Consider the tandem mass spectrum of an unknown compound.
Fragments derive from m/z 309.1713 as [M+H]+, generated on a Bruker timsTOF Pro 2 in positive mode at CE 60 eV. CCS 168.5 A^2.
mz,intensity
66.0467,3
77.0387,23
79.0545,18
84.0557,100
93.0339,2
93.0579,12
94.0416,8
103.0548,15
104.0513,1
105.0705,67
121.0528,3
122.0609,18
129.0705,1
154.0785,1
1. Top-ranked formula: C18H20N4O
2. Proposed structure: c1ccc(NCc2nncn2C)cc1OCc1ccccc1C
